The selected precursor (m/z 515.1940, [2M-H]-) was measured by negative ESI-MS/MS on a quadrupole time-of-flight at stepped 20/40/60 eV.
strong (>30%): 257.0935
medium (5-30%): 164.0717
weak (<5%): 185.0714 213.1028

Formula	C14H14N2O3
Fragments	257.0935 C14H13N2O3-; 213.1028 C13H13N2O-; 164.0717 C9H10NO2-
Smiles	O=C(O)CCc1ccc(NC(=O)c2ccc[nH]2)cc1
